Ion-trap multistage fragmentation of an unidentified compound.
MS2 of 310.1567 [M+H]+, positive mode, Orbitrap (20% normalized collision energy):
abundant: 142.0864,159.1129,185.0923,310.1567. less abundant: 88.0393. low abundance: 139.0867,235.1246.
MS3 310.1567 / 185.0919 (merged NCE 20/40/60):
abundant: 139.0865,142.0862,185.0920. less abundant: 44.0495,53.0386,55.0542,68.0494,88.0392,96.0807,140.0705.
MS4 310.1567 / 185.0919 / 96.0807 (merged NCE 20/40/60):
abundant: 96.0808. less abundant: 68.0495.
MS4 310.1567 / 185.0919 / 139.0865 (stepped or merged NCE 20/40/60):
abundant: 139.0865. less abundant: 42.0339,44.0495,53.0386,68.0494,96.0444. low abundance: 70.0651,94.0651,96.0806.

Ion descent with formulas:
C15H21FN3O3+, minus C7H8FN gives C8H13N2O3+, minus C2H3NO3 gives C6H10N+
C15H21FN3O3+, minus C7H8FN gives C8H13N2O3+, minus CH2O2 gives C7H11N2O+
{"formula": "C15H20FN3O3", "smiles": "Cc1cc(F)cc(NC(=O)NC2CCN(CC(=O)O)CC2)c1"}
